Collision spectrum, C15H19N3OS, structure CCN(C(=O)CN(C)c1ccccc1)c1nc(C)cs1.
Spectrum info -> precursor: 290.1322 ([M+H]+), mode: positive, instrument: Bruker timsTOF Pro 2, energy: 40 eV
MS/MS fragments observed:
mz: [120.081, 127.033, 155.064, 155.028, 183.059, 100.022, 105.058, 77.039, 118.066, 104.051, 103.055]
abundance: [100, 14, 12, 10, 8, 7, 4, 3, 2, 2, 2]
CCS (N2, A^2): 165.3
